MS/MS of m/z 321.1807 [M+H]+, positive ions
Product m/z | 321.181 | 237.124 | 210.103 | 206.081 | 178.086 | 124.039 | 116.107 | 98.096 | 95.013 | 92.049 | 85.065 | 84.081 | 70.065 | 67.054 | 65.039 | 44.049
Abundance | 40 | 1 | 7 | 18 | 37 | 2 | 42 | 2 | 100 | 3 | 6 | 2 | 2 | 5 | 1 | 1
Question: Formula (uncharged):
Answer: C17H24N2O4
Question: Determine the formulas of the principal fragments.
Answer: 206.081 C11H12NO3+, 178.086 C10H12NO2+, 116.107 C6H14NO+, 95.013 C5H3O2+, 85.065 C5H9O+, 67.054 C5H7+
Question: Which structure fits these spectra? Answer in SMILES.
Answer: CN(CC1CCCO1)C(=O)C1CCN(C(=O)c2ccoc2)CC1
Question: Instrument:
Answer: Orbitrap ID-X, MSn scans merged into one pseudo-MS2
Question: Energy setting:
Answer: NCE 20/30/40/60 merged
